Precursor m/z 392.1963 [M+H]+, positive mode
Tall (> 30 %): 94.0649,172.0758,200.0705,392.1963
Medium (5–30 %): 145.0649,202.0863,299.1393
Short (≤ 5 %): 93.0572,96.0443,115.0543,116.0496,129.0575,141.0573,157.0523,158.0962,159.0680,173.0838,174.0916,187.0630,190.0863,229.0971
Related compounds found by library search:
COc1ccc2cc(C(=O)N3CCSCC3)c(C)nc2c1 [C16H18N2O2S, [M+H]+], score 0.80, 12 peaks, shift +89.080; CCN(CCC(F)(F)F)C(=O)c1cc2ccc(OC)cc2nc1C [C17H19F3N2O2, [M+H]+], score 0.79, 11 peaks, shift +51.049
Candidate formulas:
C17H26N7O2P (+1.2 ppm), C14H31ClFN3O6 (+1.2 ppm), C23H25N3O3 (-1.5 ppm), C13H26ClF4N7 (+4.1 ppm); 37 CHNOPSFCl formulas within 5 ppm
Neutral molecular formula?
C23H25N3O3
Interpreted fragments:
299.1393 C17H19N2O3+; 202.0863 C12H12NO2+; 200.0705 C12H10NO2+; 172.0758 C11H10NO+; 158.0962 C11H12N+; 157.0523 C10H7NO+; 145.0649 C10H9O+; 94.0649 C6H8N+
Elucidated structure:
COc1ccc2cc(C(=O)N3CCC(O)(Cc4ccncc4)CC3)c(C)nc2c1
MS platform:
Orbitrap ID-X
Which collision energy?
merged NCE 20/45/60
